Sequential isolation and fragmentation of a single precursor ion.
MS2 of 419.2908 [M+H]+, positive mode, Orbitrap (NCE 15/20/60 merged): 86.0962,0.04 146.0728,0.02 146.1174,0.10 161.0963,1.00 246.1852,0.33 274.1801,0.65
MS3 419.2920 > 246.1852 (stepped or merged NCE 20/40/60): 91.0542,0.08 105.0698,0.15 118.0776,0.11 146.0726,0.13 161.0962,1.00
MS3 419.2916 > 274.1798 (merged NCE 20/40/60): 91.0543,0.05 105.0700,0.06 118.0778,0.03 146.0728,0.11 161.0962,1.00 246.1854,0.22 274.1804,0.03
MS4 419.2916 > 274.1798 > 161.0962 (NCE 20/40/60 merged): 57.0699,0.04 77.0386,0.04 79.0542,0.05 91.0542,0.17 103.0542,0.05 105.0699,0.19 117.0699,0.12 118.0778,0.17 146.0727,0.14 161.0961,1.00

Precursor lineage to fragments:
C24H39N2O4+ -(C8H15NO3)-> C16H24NO+
C24H39N2O4+ -(C7H15NO2)-> C17H24NO2+ -(C6H11NO)-> C11H13O+
FORMULA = C24H38N2O4
SMILES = COC(=O)C(CC(C)C)NC(=O)C(CC(C)C)NC(=O)c1ccc(C(C)(C)C)cc1
